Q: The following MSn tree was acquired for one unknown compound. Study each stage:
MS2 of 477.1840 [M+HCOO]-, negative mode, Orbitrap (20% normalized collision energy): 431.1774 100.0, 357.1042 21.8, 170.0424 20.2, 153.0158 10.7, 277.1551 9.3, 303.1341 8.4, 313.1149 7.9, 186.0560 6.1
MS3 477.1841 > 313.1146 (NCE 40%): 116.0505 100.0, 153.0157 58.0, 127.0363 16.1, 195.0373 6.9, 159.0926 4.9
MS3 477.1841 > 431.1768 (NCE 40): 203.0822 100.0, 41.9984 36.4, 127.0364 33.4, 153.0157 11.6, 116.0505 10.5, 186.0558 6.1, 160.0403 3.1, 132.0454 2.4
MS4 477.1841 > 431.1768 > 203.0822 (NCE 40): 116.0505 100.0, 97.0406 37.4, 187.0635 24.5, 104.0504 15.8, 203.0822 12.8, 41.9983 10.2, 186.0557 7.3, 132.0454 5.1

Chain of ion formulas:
C24H27F2N2O6- -(CH2O2)-> C23H25F2N2O4- -(C12H14F2O2)-> C11H11N2O2-
FORMULA	C23H26F2N2O4
NAME	dapt
SMILES	CC(NC(=O)Cc1cc(F)cc(F)c1)C(=O)NC(C(=O)OC(C)(C)C)c1ccccc1
